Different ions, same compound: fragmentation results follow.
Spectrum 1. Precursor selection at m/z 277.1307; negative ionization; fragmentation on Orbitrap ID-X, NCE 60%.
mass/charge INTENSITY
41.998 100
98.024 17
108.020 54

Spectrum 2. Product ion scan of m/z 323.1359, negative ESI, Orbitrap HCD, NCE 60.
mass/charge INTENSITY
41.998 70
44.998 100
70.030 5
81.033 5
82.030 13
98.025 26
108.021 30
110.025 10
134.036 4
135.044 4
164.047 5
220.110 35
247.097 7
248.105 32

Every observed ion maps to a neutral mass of 278.1380 from 277.1307 as [M-H]-; 278.1377 from 323.1359 as [M+HCOO]-.
1. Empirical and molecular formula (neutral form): C13H18N4O3
2. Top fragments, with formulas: from the [M+HCOO]- precursor, 248.105 C12H14N3O3-; 220.110 C11H14N3O2-; 108.021 C4H2N3O-; 98.025 C4H4NO2-; 41.998 CNO-
3. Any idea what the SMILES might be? O=C1CC(C(=O)Nc2cnn(CC3CCCO3)c2)CN1
